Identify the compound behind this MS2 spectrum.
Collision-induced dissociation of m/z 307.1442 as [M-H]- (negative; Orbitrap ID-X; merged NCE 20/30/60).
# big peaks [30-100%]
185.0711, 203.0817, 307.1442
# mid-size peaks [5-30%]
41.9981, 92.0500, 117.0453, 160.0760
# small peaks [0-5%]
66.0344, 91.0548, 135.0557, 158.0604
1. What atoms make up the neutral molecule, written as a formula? C19H20N2O2
2. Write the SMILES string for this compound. O=C(NCCc1ccccc1)c1ccccc1NC(=O)C1CC1
